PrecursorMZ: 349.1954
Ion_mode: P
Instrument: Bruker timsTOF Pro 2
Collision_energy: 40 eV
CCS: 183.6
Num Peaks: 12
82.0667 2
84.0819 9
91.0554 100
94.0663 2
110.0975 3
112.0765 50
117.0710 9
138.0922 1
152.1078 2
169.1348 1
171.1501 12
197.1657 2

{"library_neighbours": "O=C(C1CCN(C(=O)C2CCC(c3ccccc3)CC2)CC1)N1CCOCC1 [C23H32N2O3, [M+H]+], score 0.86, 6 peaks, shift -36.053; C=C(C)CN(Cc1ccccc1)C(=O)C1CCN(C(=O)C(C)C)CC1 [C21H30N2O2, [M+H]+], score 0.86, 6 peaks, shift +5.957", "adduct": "[M+H]+", "candidate_formulas": "C24H25FO (-2.4 ppm), C19H28N2O2S (+2.8 ppm), C24H28S (-8.8 ppm); 41 CHNOPSFCl formulas within 10 ppm", "formula": "C19H28N2O2S", "fragments": "171.1501 C9H19N2O+, 112.0765 C6H10NO+, 110.0975 C7H12N+, 91.0554 C7H7+, 84.0819 C5H10N+", "smiles": "CCCNC(=O)C1CCN(C(=O)C(C)SCc2ccccc2)CC1", "name": "1-[2-(benzylsulfanyl)propanoyl]-N-propylpiperidine-4-carboxamide"}
